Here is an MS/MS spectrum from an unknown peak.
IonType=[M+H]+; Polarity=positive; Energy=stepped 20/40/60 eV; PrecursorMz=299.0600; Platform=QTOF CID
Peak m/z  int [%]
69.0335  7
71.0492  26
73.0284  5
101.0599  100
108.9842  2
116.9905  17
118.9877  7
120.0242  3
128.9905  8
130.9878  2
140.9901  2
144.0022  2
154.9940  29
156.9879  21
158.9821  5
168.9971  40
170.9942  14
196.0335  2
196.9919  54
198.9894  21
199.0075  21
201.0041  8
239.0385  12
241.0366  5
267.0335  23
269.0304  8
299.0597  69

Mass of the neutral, [M+H]+ basis: 299.0600 - 1.0073 = 298.0527 Da
Formula: C13H12ClFN2O3, +2.3 ppm, RDBE 8 (one of 62 candidates at 10 ppm).
Sub-formulas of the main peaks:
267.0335 C12H9ClFN2O2+, loss of methanol (CH4O)
196.9919 C8H3ClFN2O+, loss of C5H10O2
168.9971 C7H3ClFN2+, loss of C6H10O3
101.0599 C5H9O2+, loss of C8H4ClFN2O
71.0492 C4H7O+, loss of C9H6ClFN2O2
Candidate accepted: COC1(c2nnc(-c3ccc(F)cc3Cl)o2)CCOC1, C13H12ClFN2O3.
